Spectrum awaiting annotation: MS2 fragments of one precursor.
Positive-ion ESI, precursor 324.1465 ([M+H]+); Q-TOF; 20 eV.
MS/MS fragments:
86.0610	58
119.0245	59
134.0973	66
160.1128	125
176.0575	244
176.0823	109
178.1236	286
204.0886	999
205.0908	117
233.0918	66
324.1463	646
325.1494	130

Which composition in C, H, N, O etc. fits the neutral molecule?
C17H17N5O2
Structural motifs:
amide; benzene ring; pyridine
Annotated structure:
c1cc(C(=O)N2CCCOC(c3ccccc3)C2)nc2nn[nH]c12
